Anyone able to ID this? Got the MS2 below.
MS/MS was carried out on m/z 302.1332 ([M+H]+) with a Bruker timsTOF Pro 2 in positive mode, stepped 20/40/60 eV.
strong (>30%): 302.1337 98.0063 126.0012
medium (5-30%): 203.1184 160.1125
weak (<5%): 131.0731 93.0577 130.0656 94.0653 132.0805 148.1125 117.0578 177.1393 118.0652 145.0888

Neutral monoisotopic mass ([M+H]+): 302.1332 - 1.0073 = 301.1259 Da
formula_candidates=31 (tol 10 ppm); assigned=C16H19N3OS; error=+3.5 ppm; rdbe=9
Key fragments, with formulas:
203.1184 C12H15N2O+, loss of C4H5NS
160.1125 C11H14N+, loss of C5H6N2OS
126.0012 C5H4NOS+, loss of C11H16N2
98.0063 C4H4NS+, loss of C12H16N2O
We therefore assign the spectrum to Cc1ncc(C(=O)N2CCC(Cc3ccccn3)CC2)s1, a compound of formula C16H19N3OS.
